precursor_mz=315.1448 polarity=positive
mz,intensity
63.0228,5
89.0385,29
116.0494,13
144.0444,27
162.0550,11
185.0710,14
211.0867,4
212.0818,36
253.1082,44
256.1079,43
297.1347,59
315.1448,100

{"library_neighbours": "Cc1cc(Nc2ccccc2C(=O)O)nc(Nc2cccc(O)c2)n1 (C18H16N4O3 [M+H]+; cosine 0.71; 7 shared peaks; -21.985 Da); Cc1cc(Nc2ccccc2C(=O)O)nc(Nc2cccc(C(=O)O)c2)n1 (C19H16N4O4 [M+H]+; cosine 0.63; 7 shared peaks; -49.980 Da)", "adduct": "[M+H]+", "neutral_mass": "314.1379", "candidate_formulas": "C16H18N4O3 (-1.2 ppm), C11H19ClN8O (+1.6 ppm), C11H21F3N4OS (-4.1 ppm); 22 CHNOPSFCl formulas within 5 ppm", "formula": "C16H18N4O3", "fragments": "297.1347 C16H17N4O2+, 256.1079 C14H14N3O2+, 253.1082 C14H13N4O+, 212.0818 C12H10N3O+, 89.0385 C7H5+", "neutral_losses": "H2O (water) to 297.1347", "rdbe": "10", "name": "2-((6-Methyl-2-morpholin-4-ylpyrimidin-4-yl)amino)benzoic acid", "smiles": "Cc1cc(Nc2ccccc2C(=O)O)nc(N2CCOCC2)n1", "instrument": "Orbitrap ID-X, MSn scans merged into one pseudo-MS2", "collision_energy": "NCE 20/40/45/60 merged"}
